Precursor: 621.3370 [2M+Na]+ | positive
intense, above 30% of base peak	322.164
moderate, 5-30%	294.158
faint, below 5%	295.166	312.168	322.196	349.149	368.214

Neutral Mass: 299.1746
Formula: C16H21N5O
Precursor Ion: C32H42N10NaO2+
Fragments: 322.164 C16H21N5NaO+
Smiles: O=C(NC1CCCCC12CCCC2)c1ccc2nnnn2c1
Instrument: Bruker timsTOF Pro 2
Collision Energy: stepped 20/40/60 eV
Ccs: 228.3
